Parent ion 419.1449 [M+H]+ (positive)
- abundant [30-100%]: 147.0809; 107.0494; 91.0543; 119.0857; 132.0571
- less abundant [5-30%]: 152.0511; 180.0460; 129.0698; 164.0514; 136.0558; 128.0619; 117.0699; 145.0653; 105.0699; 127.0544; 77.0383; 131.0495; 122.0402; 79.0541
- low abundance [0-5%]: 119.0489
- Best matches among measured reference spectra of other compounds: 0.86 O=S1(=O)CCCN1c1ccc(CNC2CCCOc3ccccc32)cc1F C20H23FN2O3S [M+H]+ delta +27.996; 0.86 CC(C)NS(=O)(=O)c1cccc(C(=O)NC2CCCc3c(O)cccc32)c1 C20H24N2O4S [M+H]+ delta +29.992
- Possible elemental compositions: C16H33Cl2N2O2PS (-0.3 ppm), C21H23FN2O4S (+3.3 ppm), C19H22F4N2O2S (+9.1 ppm); 201 CHNOPSFCl formulas within 10 ppm
- Candidate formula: C21H23FN2O4S
- Functional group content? lactam; sulfonamide; benzene ring; pyrrolidine; aryl fluoride
- Propose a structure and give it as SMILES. CCOc1ccc(C2CCCN2S(=O)(=O)c2cc3c(cc2F)NC(=O)CC3)cc1
- Name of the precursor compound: 6-{[2-(4-ethoxyphenyl)pyrrolidin-1-yl]sulfonyl}-7-fluoro-1,2,3,4-tetrahydroquinolin-2-one
- Which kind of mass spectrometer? Bruker timsTOF Pro 2
- CE: 60 eV
- CCS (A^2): 188.8
